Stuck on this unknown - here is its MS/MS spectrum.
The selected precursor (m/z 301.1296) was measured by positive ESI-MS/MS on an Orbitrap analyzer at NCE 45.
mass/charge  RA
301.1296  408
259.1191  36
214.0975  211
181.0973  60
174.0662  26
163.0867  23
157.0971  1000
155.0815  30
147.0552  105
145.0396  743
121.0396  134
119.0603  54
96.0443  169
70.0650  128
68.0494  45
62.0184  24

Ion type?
[M+H]+
Formula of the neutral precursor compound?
C15H16N4O3
Which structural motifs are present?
aniline nitrogen; carbamate; pyridine; pyrrolidine; pyrimidine
What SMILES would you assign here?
O=C1OCCN1C1CCN(c2cc(=O)n3ccccc3n2)C1
